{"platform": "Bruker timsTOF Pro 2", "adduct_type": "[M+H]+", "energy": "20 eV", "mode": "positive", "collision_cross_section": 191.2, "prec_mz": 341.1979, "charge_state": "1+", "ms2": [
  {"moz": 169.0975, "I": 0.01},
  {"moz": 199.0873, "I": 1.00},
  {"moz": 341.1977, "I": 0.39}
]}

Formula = C19H24N4O2
Fragments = 199.0873 C12H11N2O+
Rdbe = 10
Name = 4-[(4aS,7aR)-4-methyl-octahydropyrrolo[3,4-b][1,4]oxazine-6-carbonyl]-5-methyl-1-(2-methylphenyl)-1H-pyrazole
Smiles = Cc1ccccc1-n1ncc(C(=O)N2CC3OCCN(C)C3C2)c1C
